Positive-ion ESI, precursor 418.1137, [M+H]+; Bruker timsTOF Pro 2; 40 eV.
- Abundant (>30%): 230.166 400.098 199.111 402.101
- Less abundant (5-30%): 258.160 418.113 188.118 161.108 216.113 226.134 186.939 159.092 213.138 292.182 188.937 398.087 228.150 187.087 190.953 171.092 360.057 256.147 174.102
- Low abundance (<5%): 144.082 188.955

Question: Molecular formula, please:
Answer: C20H24BrN3O2
Question: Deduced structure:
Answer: c1(N2CCCC2)cccc(N2CCCC2)c1NC(=O)c1oc(Br)cc1C
